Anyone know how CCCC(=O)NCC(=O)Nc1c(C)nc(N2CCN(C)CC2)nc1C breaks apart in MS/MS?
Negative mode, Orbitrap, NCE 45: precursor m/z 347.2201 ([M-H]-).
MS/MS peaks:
high (>30%)	277.1771 [C13H21N6O-]	220.1558 [C11H18N5-]
mid (5-30%)	259.1665 [C13H19N6-]	126.0554 [C6H8NO2-]
low (<5%)	347.2189 [C17H27N6O2-]	86.0605 [C4H8NO-]
